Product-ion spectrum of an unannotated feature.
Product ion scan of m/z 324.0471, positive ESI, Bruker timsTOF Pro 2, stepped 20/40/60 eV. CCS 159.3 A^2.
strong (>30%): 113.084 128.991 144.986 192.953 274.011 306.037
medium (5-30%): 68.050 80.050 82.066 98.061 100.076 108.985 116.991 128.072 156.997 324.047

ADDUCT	[M+H]+
FORMULA	C12H15ClFNO4S
GROUPS	alcohol, methoxy, sulfonamide, benzene ring, pyrrolidine, aryl fluoride, aryl chloride
SMILES	COC1CC(CO)N(S(=O)(=O)c2ccc(F)cc2Cl)C1
